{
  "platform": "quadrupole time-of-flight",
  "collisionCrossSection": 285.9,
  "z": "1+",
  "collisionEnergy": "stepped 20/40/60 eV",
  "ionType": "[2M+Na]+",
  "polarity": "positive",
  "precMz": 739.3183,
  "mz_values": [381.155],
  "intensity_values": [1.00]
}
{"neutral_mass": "358.1641", "formula": "C18H22N4O4"}
